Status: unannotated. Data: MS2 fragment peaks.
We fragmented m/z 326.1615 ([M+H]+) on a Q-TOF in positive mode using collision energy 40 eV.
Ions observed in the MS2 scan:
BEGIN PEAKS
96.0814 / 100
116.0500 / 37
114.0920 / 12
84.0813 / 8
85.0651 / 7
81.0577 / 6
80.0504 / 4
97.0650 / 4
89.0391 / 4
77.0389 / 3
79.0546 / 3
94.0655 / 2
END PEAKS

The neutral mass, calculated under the [M+H]+ assumption, is 326.1615 - 1.0073 = 325.1542 Da.
Mass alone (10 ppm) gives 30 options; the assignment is C17H19N5O2, error +1.1 ppm, RDBE 11.
Peak-by-peak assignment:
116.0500 C8H6N+, loss of C9H14N4O2
114.0920 C6H12NO+, loss of C11H8N4O
97.0650 C6H9O+, loss of C11H11N5O
96.0814 C6H10N+, loss of C11H10N4O2
89.0391 C7H5+, loss of C10H15N5O2
85.0651 C5H9O+, loss of C12H11N5O
84.0813 C5H10N+, loss of C12H10N4O2; tetrahydropyridinium (piperidine type)
81.0577 C5H7N+, loss of C12H13N4O2
80.0504 C5H6N+, loss of C12H14N4O2
Proposed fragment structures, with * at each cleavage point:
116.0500 *Cc1ccc(C#N)cc1
114.0920 *CC1(O)CCCN(*)C1
89.0391 *Cc1ccc(*)cc1
The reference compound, N#Cc1ccc(CC(=O)N2CCCC(O)(Cn3ccnn3)C2)cc1, has the formula C17H19N5O2.
